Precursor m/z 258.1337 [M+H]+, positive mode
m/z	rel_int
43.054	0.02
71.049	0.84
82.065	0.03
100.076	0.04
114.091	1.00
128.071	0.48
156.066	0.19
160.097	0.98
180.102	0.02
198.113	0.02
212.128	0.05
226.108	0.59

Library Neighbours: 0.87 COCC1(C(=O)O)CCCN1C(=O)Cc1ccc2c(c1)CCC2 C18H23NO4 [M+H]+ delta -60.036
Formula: C12H19NO5
Precursor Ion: C12H20NO5+
Fragments: 160.097 C7H14NO3+; 114.091 C6H12NO+; 71.049 C4H7O+
Smiles: C1CN(C(=O)C2CCCO2)C(COC)(C(=O)O)C1
Instrument: Orbitrap ID-X
Collision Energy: NCE 30
